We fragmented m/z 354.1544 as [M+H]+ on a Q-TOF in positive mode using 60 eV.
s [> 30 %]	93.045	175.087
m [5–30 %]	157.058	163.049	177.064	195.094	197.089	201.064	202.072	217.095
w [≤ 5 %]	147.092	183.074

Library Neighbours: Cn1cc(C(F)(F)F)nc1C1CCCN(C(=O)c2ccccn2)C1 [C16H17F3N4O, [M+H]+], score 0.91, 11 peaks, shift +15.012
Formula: C16H18F3N5O
Groups: amide; piperidine; imidazole; trifluoromethyl
Name: 2-methyl-5-{3-[1-methyl-4-(trifluoromethyl)-1H-imidazol-2-yl]piperidine-1-carbonyl}pyrazine
Smiles: Cc1cnc(C(=O)N2CCCC(c3nc(C(F)(F)F)cn3C)C2)cn1
